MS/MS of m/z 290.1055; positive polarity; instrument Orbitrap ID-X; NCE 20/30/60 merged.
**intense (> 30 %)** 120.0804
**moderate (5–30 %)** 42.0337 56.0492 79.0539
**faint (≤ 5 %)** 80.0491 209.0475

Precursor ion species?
[M+H-H2O]+
Neutral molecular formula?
C15H18ClN3O2
Substructures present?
alcohol; urea; benzene ring; aryl chloride
Structure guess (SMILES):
Cn1cccc1C(O)CCNC(=O)Nc1ccccc1Cl
